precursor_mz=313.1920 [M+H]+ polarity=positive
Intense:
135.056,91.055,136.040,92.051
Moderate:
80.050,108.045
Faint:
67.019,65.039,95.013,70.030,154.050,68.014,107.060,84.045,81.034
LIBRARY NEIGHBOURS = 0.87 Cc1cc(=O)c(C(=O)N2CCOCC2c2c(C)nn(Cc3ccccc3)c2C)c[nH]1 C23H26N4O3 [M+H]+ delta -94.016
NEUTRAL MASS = 312.1838
CANDIDATE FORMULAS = C10H26FN6O2P (+2.7 ppm), C19H24N2O2 (+3.0 ppm), C16H28ClF3 (+5.0 ppm); 26 CHNOPSFCl formulas within 10 ppm
FORMULA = C19H24N2O2
FRAGMENTS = 136.040 C7H6NO2+; 135.056 C7H7N2O+; 91.055 C7H7+
SMILES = CCC(Cc1ccccc1)N(CC)C(=O)c1c[nH]c(C)cc1=O
NAME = N-ethyl-6-methyl-4-oxo-N-(1-phenylbutan-2-yl)-1,4-dihydropyridine-3-carboxamide
INSTRUMENT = Bruker timsTOF Pro 2
COLLISION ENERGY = 60 eV
CCS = 171.8
